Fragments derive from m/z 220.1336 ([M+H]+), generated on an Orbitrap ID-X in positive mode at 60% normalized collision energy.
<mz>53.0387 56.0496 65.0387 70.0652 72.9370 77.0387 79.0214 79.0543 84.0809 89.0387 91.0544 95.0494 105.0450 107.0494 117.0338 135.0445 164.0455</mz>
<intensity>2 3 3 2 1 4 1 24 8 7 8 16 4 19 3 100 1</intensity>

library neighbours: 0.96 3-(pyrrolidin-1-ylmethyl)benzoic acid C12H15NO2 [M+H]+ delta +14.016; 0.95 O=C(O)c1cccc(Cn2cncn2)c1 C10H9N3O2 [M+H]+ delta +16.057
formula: C13H17NO2
fragments: 135.0445 C8H7O2+; 107.0494 C7H7O+; 95.0494 C6H7O+; 84.0809 C5H10N+; 79.0543 C6H7+
smiles: O=C(O)c1cccc(CN2CCCCC2)c1
